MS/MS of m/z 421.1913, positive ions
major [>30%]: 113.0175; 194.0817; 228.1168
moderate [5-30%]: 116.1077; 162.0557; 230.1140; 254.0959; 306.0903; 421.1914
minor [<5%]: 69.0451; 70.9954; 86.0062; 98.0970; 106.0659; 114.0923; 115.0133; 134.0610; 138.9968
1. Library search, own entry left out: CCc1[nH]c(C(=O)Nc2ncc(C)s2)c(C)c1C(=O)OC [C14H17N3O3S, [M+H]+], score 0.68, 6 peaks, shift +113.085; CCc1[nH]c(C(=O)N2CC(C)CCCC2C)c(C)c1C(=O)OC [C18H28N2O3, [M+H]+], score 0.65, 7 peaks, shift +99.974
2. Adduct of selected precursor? [M+H]+
3. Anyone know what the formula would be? C20H28N4O4S
4. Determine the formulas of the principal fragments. 306.0903 C14H16N3O3S+; 254.0959 C11H16N3O2S+; 228.1168 C10H18N3OS+; 194.0817 C10H12NO3+; 162.0557 C9H8NO2+; 134.0610 C8H8NO+; 116.1077 C6H14NO+; 113.0175 C4H5N2S+
5. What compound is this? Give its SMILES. CCc1[nH]c(C(=O)Nc2nc(CN3CC(C)OC(C)C3)cs2)c(C)c1C(=O)OC
6. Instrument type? Bruker timsTOF Pro 2
7. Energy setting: 20/40/60 eV combined
8. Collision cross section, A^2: 213.4
